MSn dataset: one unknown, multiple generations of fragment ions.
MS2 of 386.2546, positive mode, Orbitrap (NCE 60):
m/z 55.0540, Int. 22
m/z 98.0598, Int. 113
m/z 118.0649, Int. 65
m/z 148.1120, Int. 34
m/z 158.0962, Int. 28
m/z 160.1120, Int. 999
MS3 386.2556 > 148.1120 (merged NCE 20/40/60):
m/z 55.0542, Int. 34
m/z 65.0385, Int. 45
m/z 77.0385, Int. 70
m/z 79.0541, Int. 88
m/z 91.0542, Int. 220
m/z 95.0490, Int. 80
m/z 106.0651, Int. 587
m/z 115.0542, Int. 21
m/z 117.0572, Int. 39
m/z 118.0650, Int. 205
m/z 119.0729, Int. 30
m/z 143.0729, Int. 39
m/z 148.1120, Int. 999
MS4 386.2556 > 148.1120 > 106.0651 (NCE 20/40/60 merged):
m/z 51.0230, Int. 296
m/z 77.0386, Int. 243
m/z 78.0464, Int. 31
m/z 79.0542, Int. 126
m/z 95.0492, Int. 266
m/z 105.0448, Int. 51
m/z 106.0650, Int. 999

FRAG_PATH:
C21H32N5O2+ -(C11H18N4O2)-> C10H14N+ -(C3H6)-> C7H8N+
Adduct	[M+H]+
Formula	C21H31N5O2
Smiles	O=C(NCc1ccccc1N1CCCC1)N1CCN(C(=O)N2CCCC2)CC1
